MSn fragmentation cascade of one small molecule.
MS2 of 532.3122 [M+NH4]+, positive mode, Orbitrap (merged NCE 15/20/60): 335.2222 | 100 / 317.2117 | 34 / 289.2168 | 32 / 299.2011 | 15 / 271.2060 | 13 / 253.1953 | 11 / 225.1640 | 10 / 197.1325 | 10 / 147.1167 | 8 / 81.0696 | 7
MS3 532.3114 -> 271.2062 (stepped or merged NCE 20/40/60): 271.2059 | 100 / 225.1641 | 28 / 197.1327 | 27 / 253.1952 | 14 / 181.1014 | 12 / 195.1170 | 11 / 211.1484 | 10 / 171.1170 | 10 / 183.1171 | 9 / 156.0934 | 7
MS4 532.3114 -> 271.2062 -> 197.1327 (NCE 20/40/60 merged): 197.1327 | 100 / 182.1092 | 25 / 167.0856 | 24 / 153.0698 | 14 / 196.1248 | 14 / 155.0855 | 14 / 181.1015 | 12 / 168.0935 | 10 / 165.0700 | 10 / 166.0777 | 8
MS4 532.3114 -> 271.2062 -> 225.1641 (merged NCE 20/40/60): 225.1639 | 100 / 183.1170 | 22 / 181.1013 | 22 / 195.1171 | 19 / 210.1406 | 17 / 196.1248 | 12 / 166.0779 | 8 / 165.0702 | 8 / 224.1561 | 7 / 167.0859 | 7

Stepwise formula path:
C26H46NO10+ -(C7H19NO9)-> C19H27O+ -(C4H10O)-> C15H17+
C26H46NO10+ -(C7H19NO9)-> C19H27O+ -(C2H6O)-> C17H21+
Q: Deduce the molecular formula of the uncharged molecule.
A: C26H42O10
Q: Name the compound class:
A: Lipids and lipid-like molecules > Fatty Acyls > Fatty acyl glycosides
Q: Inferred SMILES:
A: CC1(CCOC2OC(CO)C(O)C(O)C2O)CCC23OC2(C1)C(O)CC1C(C)(C(=O)O)CCCC13C
